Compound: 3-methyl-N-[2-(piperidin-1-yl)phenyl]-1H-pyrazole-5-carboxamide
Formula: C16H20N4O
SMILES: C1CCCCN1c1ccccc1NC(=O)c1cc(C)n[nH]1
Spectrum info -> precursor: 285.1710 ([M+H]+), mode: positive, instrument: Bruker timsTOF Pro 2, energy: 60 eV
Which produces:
<peaks>
109.0399 100 "C5H5N2O+"
119.0605 12 "C7H7N2+"
130.0656 10 "C9H8N+"
132.0686 6 "C8H8N2+"
156.0687 6 "C10H8N2+"
171.0921 27 "C11H11N2+"
173.1070 5 "C11H13N2+"
</peaks>
